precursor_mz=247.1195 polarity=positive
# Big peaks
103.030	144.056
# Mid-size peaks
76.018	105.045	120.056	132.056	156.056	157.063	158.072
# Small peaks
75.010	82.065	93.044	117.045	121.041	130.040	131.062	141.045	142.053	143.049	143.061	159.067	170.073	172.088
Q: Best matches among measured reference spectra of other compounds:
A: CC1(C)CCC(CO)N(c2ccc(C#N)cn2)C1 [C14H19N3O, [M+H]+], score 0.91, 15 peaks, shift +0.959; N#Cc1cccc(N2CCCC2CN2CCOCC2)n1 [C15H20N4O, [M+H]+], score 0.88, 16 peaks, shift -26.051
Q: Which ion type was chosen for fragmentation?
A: [M+H]+
Q: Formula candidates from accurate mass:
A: C12H14N4O2 (+2.2 ppm), C9H15FN4O3 (-2.4 ppm), C9H18ClF3N2 (+4.7 ppm), C7H14F4N4O (+7.5 ppm), C11H18O6 (+7.7 ppm); 11 CHNOPSFCl formulas within 10 ppm
Q: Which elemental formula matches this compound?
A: C12H14N4O2
Q: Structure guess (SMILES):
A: COC(=O)N1CCC(Nc2ccc(C#N)cn2)C1
Q: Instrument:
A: Bruker timsTOF Pro 2
Q: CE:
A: 60 eV
